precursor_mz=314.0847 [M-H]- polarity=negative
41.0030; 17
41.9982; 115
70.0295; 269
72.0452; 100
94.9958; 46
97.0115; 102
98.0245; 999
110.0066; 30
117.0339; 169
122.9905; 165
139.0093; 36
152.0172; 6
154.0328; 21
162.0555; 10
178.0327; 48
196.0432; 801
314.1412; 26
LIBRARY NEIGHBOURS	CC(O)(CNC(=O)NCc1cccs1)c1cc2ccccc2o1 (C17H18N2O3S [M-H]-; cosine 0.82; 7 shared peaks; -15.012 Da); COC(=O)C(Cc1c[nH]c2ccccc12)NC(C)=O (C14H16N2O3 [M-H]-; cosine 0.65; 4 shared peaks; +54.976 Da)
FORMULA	C17H17NO3S
PRECURSOR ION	C17H16NO3S-
DIAGNOSTIC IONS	41.9982 = cyanate
SMILES	CC(O)(CNC(=O)Cc1ccsc1)c1cc2ccccc2o1
INSTRUMENT	Orbitrap ID-X, MSn scans merged into one pseudo-MS2
COLLISION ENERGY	merged NCE 15/20/40/60
